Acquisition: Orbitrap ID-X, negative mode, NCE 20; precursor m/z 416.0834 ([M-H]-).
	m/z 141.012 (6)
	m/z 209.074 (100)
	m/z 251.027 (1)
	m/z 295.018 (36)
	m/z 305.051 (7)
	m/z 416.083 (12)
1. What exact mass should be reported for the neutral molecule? 417.0914
2. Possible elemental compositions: C21H13ClFN7 (+0.4 ppm), C20H20ClN3O3S (-1.7 ppm), C15H23ClF3N3OS2 (-3.9 ppm); 109 CHNOPSFCl formulas within 5 ppm
3. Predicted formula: C20H20ClN3O3S
4. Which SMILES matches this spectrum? CNC(=S)N(Cc1ccc(OC)cc1)C1CC(=O)N(c2ccc(Cl)cc2)C1=O
